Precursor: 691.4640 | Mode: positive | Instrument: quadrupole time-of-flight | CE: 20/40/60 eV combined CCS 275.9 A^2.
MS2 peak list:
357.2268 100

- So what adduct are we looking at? [2M+Na]+
- Which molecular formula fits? C18H30N4O2
